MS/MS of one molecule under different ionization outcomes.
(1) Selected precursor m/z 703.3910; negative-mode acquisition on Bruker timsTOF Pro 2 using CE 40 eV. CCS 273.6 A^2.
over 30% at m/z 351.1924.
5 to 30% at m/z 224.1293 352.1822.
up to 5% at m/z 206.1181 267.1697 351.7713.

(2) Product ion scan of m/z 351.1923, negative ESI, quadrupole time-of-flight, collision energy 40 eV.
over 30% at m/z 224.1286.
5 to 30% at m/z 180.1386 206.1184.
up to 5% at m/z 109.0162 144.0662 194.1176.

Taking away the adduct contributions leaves 352.1991 from 703.3910 as [2M-H]-, 352.1996 from 351.1923 as [M-H]-.
Formula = C18H28N2O5
Fragments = from the [2M-H]- precursor, 351.1924 C18H27N2O5-, 224.1293 C12H18NO3-
Smiles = CC1CCC(N2CC(C(=O)N3CCOC(CC(=O)O)C3)CC2=O)CC1
